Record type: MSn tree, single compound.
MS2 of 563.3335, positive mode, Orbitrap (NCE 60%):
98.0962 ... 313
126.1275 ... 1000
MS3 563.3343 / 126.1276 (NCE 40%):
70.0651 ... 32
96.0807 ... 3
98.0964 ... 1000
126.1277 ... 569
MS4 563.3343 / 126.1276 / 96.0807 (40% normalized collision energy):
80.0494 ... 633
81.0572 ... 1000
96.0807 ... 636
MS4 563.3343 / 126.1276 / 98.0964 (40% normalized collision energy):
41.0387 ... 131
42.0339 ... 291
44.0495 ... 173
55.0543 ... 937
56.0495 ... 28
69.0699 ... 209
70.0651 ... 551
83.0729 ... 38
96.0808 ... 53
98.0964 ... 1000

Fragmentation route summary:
C31H43N6O4+, minus C23H27N5O4 gives C8H16N+, minus C2H6 gives C6H10N+
C31H43N6O4+, minus C23H27N5O4 gives C8H16N+, minus C2H4 gives C6H12N+
ADDUCT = [M+H]+
FORMULA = C31H42N6O4
CLASS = Organoheterocyclic compounds > Diazinanes > Piperazines
SMILES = COc1cc2c(N3CCN(C(=O)Nc4ccc(OC(C)C)cc4)CC3)ncnc2cc1OCCCN1CCCCC1
NAME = Tandutinib
